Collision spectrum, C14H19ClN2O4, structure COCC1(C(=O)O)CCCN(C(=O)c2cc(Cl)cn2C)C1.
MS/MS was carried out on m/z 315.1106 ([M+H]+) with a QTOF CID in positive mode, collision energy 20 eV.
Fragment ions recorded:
96.081/3
124.076/18
128.026/5
128.107/8
142.006/100
156.102/27
172.097/5
200.093/12
237.079/10
265.075/10
269.106/4
297.101/54
315.112/25
CCS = 168.9
